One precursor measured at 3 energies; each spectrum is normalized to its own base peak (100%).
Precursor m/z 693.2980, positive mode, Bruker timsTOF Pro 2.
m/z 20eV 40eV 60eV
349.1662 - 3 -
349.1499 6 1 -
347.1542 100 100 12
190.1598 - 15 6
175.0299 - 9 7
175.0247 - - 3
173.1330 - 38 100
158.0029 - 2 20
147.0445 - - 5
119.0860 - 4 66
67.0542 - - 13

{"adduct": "[2M+H]+", "fragments": "190.1598 C13H20N+; 173.1330 C13H17+; 158.0029 C4H4N3O2S+; 119.0860 C9H11+; 67.0542 C5H7+", "formula": "C17H22N4O2S", "name": "N-{[1-(3,4-dimethylphenyl)cyclobutyl]methyl}-2-[(5-oxo-4,5-dihydro-1H-1,2,4-triazol-3-yl)sulfanyl]acetamide", "smiles": "N(CC1(c2ccc(C)c(C)c2)CCC1)C(=O)CSc1n[nH]c(=O)[nH]1"}
